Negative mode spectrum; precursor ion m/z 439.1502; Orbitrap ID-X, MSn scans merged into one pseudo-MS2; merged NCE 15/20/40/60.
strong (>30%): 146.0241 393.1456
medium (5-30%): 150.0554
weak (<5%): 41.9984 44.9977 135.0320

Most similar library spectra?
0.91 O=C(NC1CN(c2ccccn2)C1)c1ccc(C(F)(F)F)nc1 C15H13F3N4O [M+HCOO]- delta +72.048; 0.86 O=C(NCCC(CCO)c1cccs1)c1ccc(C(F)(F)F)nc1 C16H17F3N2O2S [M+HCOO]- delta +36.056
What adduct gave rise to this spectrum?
[M+HCOO]-
Formula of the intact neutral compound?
C22H22N2O5
Formula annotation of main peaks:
393.1456 C22H21N2O5-, 150.0554 C8H8NO2-, 146.0241 C8H4NO2-
Which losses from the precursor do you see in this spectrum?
CH2O2 (formic acid from the adduct) to 393.1456
Molecular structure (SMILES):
COC(=O)c1ccc(NC(=O)CCCCCN2C(=O)c3ccccc3C2=O)cc1
